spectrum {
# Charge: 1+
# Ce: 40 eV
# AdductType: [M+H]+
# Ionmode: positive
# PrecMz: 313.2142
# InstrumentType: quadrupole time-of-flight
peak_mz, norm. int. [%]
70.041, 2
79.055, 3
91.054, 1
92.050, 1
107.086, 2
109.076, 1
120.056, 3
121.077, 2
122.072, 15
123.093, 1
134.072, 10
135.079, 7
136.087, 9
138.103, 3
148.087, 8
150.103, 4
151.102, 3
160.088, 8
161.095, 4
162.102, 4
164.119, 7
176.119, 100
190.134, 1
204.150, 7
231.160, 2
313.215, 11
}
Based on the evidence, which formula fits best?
C17H24N6
Structure, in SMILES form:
Cc1nc(C)c(C)c(N2CCCC(c3nncn3C3CC3)C2)n1
